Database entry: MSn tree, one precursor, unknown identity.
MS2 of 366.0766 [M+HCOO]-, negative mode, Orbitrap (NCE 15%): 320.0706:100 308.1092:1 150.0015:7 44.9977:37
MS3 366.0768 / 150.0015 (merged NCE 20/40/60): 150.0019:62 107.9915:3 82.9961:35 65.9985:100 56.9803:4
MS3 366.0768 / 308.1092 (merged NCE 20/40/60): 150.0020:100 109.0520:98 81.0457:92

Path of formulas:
C15H16N3O6S-, minus C8H12N2O5 gives C7H4NOS-
Empirical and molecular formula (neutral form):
C14H15N3O4S
SMILES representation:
NC(=O)C1(O)CCN(C(=O)c2cc(-c3cccs3)on2)CC1
